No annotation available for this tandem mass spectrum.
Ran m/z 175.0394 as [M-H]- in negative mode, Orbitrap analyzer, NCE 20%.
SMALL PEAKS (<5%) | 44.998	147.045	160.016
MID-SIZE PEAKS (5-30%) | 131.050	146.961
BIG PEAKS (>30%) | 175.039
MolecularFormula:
C10H8O3
Suggested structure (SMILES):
Cc1cc(=O)oc2ccc(O)cc12
Putative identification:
6-Hydroxy-4-methylcoumarin
